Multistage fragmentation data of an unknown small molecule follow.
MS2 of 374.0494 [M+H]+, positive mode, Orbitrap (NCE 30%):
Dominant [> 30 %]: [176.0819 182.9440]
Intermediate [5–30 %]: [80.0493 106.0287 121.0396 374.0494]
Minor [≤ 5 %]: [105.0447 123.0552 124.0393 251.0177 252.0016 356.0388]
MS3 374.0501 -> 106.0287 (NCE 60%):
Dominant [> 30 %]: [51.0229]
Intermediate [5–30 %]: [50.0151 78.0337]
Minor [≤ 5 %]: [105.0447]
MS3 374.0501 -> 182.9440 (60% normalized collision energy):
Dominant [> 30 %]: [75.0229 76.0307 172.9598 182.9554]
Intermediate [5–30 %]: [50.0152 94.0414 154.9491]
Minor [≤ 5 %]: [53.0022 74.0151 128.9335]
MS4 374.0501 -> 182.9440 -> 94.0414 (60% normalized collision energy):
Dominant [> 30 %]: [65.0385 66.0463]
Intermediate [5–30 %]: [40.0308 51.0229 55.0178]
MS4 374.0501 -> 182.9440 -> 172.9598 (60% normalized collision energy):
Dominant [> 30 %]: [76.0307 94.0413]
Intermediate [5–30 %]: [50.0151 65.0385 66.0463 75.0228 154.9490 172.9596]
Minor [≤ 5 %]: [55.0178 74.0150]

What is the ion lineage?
C17H17BrN3O2+ -(C11H13BrN2O)-> C6H4NO+
C17H17BrN3O2+ -(C10H13N3O)-> C7H4BrO+
1. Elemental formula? C17H16BrN3O2
2. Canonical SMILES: CCC1=NN(C(=O)c2ccncc2)C(O)(c2ccc(Br)cc2)C1
